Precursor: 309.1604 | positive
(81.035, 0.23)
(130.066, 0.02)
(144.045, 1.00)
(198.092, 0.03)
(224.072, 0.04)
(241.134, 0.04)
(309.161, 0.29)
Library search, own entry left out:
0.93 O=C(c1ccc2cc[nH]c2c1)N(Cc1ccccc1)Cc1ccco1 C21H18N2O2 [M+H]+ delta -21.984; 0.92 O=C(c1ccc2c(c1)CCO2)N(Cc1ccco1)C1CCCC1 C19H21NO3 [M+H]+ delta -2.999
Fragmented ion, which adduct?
[M+H]+
Chemical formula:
C19H20N2O2
What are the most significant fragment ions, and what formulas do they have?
241.134 C15H17N2O+, 144.045 C9H6NO+, 81.035 C5H5O+
Which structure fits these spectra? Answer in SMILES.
O=C(c1ccc2cc[nH]c2c1)N(Cc1ccco1)C1CCCC1
Which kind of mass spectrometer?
Bruker timsTOF Pro 2
Energy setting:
20 eV
Collision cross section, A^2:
174.1
